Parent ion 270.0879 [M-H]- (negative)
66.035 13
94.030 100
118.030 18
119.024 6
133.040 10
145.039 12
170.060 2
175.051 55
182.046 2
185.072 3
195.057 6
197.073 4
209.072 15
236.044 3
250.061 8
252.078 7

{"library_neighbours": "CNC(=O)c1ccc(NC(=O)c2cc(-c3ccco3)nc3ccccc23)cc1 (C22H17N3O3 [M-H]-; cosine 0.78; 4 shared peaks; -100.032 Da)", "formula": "C14H13N3O3", "fragments": "252.078 C14H10N3O2-, 175.051 C9H7N2O2-, 145.039 C8H5N2O-, 133.040 C7H5N2O-, 119.024 C6H3N2O-, 118.030 C7H4NO-, 94.030 C5H4NO-, 66.035 C4H4N-", "neutral_losses": "H2O (water) to 252.078", "smiles": "CNC(=O)c1ccccc1NC(=O)c1cc[nH]c(=O)c1", "name": "N-[2-(methylcarbamoyl)phenyl]-2-oxo-1,2-dihydropyridine-4-carboxamide", "instrument": "Bruker timsTOF Pro 2", "collision_energy": "40 eV", "ccs": "160.3"}
